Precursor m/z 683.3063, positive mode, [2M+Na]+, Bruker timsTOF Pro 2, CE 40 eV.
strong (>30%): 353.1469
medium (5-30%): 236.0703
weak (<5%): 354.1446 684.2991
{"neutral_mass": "330.1580", "formula": "C18H22N2O4", "fragments": "353.1469 C18H22N2NaO4+, 236.0703 C15H10NO2+", "smiles": "C1CN(C(=O)NCCOc2ccc3ccccc3c2)CC(CO)O1"}
